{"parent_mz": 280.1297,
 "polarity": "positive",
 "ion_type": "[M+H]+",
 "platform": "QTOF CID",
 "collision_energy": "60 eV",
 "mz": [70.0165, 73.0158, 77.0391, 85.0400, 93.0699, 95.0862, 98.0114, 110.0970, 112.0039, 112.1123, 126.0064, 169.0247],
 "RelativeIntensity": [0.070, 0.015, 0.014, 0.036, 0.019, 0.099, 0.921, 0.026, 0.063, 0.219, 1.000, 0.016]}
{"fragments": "126.0064 C4H2N2O3+, 112.1123 C7H14N+, 98.0114 C3H2N2O2+", "formula": "C13H17N3O4", "smiles": "COc1c(C(=O)N2CC3CCCC3C2)[nH]c(=O)[nH]c1=O", "name": "6-[(3aR,6aS)-octahydrocyclopenta[c]pyrrole-2-carbonyl]-5-methoxy-1,2,3,4-tetrahydropyrimidine-2,4-dione"}
